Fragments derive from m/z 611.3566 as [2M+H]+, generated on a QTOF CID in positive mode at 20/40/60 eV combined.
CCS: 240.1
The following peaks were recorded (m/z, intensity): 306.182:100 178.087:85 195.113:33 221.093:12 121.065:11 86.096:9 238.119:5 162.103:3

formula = C16H23N3O3
fragments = 306.182 C16H24N3O3+; 238.119 C11H16N3O3+; 221.093 C11H13N2O3+; 195.113 C10H15N2O2+; 178.087 C10H12NO2+; 121.065 C8H9O+; 86.096 C5H12N+
rdbe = 7
smiles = CNC(=O)COc1cccc(CNC(=O)NCC2CC2C)c1
name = N-methyl-2-{3-[({[(2-methylcyclopropyl)methyl]carbamoyl}amino)methyl]phenoxy}acetamide
